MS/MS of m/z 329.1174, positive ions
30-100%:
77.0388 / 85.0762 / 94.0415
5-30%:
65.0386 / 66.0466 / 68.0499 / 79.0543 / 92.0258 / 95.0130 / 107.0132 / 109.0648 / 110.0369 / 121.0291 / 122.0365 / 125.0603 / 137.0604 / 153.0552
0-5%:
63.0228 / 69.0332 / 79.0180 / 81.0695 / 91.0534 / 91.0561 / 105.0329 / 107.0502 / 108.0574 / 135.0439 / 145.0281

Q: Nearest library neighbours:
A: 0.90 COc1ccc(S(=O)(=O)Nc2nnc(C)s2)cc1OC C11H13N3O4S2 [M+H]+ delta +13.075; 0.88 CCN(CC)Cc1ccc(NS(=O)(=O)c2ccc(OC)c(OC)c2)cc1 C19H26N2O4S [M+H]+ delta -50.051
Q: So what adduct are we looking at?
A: [M+H]+
Q: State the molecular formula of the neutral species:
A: C14H20N2O5S
Q: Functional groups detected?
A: amide; methoxy; sulfonamide; benzene ring; piperazine
Q: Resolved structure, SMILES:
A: C1CN(S(=O)(=O)c2ccc(OC)c(OC)c2)CCN1C(C)=O
Q: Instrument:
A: Bruker timsTOF Pro 2
Q: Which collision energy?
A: 60 eV
Q: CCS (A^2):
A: 176.1
